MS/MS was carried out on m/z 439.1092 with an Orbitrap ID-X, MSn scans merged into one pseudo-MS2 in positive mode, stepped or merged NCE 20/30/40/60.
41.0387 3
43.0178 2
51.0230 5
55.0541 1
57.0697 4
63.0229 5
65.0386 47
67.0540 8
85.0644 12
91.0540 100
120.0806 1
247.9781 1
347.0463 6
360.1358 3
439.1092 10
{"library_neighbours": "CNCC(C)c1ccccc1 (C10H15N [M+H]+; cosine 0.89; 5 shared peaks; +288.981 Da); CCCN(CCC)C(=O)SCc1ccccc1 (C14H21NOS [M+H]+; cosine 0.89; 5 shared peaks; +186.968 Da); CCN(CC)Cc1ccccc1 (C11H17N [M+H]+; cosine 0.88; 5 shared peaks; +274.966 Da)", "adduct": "[M+H]+", "candidate_formulas": "C20H23ClN2O5S (+0.7 ppm), C19H25Cl2FO6 (+1.6 ppm), C23H19ClF4O2 (+2.2 ppm); 151 CHNOPSFCl formulas within 5 ppm", "formula": "C20H23ClN2O5S", "fragments": "91.0540 C7H7+; 85.0644 C5H9O+; 65.0386 C5H5+", "diagnostic_ions": "91.0540 = benzyl/tropylium; 57.0697 = butyl cation", "groups": "amide, sulfonamide, benzene ring, aryl chloride", "smiles": "O=C(COc1ccc(S(=O)(=O)NCc2ccccc2)cc1Cl)NCC1CCCO1"}
